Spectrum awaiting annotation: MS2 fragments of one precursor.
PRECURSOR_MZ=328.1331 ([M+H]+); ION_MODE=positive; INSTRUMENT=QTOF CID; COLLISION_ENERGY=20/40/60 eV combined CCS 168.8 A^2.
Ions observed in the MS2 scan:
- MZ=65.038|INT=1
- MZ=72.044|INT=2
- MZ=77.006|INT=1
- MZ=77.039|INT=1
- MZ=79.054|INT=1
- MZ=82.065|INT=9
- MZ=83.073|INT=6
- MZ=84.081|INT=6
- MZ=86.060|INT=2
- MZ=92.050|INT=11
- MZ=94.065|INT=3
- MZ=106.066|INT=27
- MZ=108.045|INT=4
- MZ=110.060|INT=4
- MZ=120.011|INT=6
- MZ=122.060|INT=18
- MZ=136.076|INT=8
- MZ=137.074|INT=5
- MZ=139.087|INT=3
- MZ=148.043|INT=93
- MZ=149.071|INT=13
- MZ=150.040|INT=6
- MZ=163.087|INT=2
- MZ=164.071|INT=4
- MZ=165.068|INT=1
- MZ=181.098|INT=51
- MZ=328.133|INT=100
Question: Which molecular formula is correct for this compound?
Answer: C14H21N3O4S
Question: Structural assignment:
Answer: COc1ccncc1CNC(=O)CC1CS(=O)(=O)CCN1C
